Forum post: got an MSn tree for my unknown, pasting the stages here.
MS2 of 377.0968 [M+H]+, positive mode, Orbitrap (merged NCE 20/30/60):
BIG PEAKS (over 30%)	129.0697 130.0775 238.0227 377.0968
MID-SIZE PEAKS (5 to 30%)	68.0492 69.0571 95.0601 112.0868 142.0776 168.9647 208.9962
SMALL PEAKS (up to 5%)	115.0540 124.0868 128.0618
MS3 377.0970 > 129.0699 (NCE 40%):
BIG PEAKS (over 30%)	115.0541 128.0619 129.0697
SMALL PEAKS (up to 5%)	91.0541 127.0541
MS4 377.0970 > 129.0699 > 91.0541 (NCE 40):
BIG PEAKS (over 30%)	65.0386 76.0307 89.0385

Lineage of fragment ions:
C17H22BrN4O+ -(C7H13BrN4O)-> C10H9+ -(C3H2)-> C7H7+
formula: C17H21BrN4O
smiles: Cc1n[nH]c(C)c1NC(=O)CN1CCCC1c1cccc(Br)c1
